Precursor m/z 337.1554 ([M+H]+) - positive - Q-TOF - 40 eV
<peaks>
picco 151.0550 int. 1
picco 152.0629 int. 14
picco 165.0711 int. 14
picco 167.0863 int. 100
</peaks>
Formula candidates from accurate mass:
C20H20N2O3 (+2.2 ppm), C12H24N4O5S (+4.1 ppm), C20H20F4 (-5.9 ppm), C16H26ClFO4 (-6.7 ppm), C11H23F3N2O6 (-8.0 ppm); 53 CHNOPSFCl formulas within 10 ppm
So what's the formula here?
C20H20N2O3
Precursor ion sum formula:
C20H21N2O3+
Give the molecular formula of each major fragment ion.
167.0863 C13H11+; 165.0711 C13H9+; 152.0629 C12H8+
Inferred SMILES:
CN(Cc1cccc(-c2ccccc2)c1)C(=O)CC1CC(=O)NC1=O
Title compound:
N-({[1,1'-biphenyl]-3-yl}methyl)-2-(2,5-dioxopyrrolidin-3-yl)-N-methylacetamide
